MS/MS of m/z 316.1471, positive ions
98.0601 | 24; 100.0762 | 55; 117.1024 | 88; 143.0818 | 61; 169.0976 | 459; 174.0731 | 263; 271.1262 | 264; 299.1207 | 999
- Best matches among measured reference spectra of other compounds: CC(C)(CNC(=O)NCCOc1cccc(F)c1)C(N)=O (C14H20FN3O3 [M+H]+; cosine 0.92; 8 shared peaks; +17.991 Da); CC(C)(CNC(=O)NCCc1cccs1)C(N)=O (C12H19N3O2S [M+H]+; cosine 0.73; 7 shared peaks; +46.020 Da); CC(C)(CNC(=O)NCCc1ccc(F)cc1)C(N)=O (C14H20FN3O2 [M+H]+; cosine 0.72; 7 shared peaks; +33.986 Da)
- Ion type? [M+H]+
- Assigned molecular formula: C14H19F2N3O3
- Deduce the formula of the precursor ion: C14H20F2N3O3+
- What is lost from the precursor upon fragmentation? H3N (ammonia) to 299.1207; CH3NO (formamide (or NH3 + CO)) to 271.1262
- Putative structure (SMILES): CC(C)(CNC(=O)NCCOc1ccc(F)c(F)c1)C(N)=O
- Instrument: Bruker timsTOF Pro 2
- CE: 20 eV
- CCS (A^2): 171.2
